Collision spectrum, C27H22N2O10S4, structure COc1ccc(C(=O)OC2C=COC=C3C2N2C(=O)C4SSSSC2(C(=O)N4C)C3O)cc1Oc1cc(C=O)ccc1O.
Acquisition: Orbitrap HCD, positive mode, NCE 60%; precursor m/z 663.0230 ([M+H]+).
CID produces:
132.044 0.33; 133.028 0.15; 146.060 0.28; 148.039 0.37; 162.055 0.39; 173.024 0.14; 176.034 0.18; 178.050 0.16; 190.050 0.64; 191.082 0.18; 194.045 0.29; 201.066 0.55; 219.077 0.25; 230.069 0.59; 246.063 0.13; 247.071 1.00
